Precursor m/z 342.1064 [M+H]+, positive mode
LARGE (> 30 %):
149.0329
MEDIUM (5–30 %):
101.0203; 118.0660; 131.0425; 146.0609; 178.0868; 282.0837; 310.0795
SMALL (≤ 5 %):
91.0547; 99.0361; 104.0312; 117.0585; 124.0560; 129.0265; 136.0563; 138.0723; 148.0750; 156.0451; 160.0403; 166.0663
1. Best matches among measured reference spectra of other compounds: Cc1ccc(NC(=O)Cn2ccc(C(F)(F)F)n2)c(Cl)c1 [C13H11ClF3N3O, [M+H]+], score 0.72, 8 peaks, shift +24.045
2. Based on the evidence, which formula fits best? C15H14F3N3O3
3. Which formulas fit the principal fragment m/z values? 310.0795 C14H11F3N3O2+, 282.0837 C13H11F3N3O+, 149.0329 C5H4F3N2+, 148.0750 C9H10NO+, 91.0547 C7H7+
4. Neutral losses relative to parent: CH4O (methanol) to 310.0795
5. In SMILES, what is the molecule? COC(=O)c1ccc(C)c(NC(=O)Cn2ccc(C(F)(F)F)n2)c1
6. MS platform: Bruker timsTOF Pro 2
7. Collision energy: 40 eV
8. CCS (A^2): 171.9
